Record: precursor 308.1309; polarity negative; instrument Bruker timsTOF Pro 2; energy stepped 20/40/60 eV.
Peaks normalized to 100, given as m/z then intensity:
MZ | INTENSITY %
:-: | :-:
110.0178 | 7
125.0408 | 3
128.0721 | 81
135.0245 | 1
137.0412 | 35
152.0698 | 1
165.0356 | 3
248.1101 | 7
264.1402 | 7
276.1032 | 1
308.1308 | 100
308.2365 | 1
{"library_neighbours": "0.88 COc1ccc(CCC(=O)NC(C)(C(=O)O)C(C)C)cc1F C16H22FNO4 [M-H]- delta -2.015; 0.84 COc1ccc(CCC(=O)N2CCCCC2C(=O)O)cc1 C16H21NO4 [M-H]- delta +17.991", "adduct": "[M-H]-", "neutral_mass": "309.1376", "formula": "C16H20FNO4", "precursor_ion": "C16H19FNO4-", "fragments": "264.1402 C15H19FNO2-, 248.1101 C14H15FNO2-, 137.0412 C8H6FO-, 128.0721 C6H10NO2-, 110.0178 C6H3FO-", "groups": "carboxylic acid; amide; methoxy; benzene ring; piperidine; aryl fluoride", "smiles": "COc1ccc(CCC(=O)N2CCC(C(=O)O)CC2)cc1F"}
